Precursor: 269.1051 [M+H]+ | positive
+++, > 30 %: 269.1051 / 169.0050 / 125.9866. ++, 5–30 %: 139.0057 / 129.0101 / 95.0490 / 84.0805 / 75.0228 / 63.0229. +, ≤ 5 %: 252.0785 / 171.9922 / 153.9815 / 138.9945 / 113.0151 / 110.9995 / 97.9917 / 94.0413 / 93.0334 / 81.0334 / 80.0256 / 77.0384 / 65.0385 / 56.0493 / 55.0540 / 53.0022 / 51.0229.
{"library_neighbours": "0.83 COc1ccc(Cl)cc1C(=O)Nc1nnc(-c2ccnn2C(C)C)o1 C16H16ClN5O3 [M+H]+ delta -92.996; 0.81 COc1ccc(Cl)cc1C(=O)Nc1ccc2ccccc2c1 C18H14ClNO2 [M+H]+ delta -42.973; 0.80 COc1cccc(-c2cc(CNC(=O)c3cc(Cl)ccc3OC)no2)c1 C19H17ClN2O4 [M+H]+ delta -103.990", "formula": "C13H17ClN2O2", "fragments": "169.0050 C8H6ClO2+, 125.9866 C6H3ClO+, 75.0228 C6H3+", "smiles": "COc1cc(Cl)ccc1C(=O)NC1CCNCC1", "instrument": "Orbitrap ID-X, MSn scans merged into one pseudo-MS2", "collision_energy": "stepped or merged NCE 20/30/40/60"}
